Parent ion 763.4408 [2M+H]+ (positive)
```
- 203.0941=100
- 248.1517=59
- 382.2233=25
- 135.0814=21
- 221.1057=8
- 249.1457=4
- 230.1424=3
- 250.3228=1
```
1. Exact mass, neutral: 381.2165
2. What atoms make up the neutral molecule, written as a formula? C21H27N5O2
3. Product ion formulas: 382.2233 C21H28N5O2+; 248.1517 C12H18N5O+; 203.0941 C10H11N4O+; 135.0814 C9H11O+
4. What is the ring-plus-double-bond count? 11
5. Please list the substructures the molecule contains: amide; methoxy; benzene ring; pyrazole
6. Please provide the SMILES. CCN(C(=O)c1cc(-c2c(C)nn(C)c2C)n[nH]1)C(C)c1cccc(OC)c1
7. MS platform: Bruker timsTOF Pro 2
8. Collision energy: 60 eV
9. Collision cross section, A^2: 288.3
